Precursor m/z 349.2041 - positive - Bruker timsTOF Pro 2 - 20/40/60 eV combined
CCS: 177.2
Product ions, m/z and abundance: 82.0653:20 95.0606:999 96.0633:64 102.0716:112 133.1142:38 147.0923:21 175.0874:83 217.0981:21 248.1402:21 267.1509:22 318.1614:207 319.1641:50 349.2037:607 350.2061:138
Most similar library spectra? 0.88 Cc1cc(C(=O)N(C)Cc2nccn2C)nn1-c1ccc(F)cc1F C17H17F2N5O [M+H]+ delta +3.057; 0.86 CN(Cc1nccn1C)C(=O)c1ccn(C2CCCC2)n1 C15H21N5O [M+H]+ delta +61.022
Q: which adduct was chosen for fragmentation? [M+H]+
Predicted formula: C18H25FN4O2
Precursor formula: C18H26FN4O2+
Which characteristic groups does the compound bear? amide, tertiary amine, pyrrolidine, furan, pyrazole
Candidate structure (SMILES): C(=O)(CCc1ccoc1)N(C)CC1CC(F)CN1Cc1ccnn1C
